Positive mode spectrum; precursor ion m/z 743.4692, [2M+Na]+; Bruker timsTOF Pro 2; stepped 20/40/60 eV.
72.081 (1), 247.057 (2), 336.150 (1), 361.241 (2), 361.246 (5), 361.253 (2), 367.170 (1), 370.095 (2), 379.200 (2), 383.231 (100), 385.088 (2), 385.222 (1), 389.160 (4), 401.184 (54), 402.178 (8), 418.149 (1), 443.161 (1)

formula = C21H32N2O3
smiles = CC(CCc1ccc(OC(C)C)cc1)NC(=O)C1CC(=O)N(C(C)C)C1
